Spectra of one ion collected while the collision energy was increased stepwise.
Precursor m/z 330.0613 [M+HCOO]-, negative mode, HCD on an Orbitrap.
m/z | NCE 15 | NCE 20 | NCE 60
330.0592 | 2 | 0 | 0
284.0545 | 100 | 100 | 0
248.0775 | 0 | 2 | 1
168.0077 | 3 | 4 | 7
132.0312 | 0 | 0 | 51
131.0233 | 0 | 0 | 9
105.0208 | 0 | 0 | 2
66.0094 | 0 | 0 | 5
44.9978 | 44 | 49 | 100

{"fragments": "284.0545 C10H11ClN5O3-, 132.0312 C5H2N5-", "formula": "C10H12ClN5O3", "smiles": "n1cn(C2CC(O)C(CO)O2)c2nc(Cl)nc(N)c12", "name": "Cladribine"}
